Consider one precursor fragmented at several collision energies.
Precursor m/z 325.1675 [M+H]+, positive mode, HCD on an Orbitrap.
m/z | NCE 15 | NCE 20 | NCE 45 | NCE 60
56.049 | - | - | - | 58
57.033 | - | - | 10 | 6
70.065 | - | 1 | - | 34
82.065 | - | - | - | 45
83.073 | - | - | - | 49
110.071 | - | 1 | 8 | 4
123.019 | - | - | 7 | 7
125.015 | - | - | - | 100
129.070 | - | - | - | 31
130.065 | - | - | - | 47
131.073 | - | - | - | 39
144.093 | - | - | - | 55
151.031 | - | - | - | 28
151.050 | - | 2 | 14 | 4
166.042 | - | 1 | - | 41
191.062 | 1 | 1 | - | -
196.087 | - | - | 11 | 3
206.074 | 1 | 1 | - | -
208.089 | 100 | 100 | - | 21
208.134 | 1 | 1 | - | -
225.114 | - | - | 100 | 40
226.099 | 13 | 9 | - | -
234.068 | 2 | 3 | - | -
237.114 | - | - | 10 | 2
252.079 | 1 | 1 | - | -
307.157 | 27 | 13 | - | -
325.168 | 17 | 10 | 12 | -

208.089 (C12H15ClN+) rules the low-energy spectrum, and 125.015 (C7H6Cl+) rules the high-energy one.
- Note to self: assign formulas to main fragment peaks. 307.157 C17H24ClN2O+, 226.099 C12H17ClNO+, 225.114 C12H18ClN2+, 208.089 C12H15ClN+, 166.042 C9H9ClN+, 151.031 C9H8Cl+, 144.093 C11H12+, 129.070 C10H9+
- Chemical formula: C17H25ClN2O2
- Propose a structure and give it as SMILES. CC(C)CNC(=O)N1CCC(C(O)c2ccc(Cl)cc2)CC1
